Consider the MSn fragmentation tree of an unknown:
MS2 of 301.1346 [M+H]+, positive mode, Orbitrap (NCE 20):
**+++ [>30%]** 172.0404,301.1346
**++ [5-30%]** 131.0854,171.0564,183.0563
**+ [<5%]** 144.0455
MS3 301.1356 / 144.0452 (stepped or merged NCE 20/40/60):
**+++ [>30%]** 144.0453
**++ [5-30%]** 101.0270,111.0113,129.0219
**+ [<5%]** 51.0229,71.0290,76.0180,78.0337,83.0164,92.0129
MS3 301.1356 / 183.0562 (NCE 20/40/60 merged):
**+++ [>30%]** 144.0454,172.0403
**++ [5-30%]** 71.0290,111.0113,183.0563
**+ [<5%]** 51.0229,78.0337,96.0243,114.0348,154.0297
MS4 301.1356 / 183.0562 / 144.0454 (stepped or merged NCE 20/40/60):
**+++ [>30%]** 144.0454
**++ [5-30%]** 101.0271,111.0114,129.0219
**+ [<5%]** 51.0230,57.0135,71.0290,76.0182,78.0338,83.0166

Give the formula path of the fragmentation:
C17H18FN2O2+, minus C9H10 gives C8H8FN2O2+, minus C2HN gives C6H7FNO2+
{"formula": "C17H17FN2O2", "smiles": "COc1cnc(C(=O)N2CCC(c3ccccc3)C2)c(F)c1", "name": "3-fluoro-5-methoxy-2-(3-phenylpyrrolidine-1-carbonyl)pyridine"}
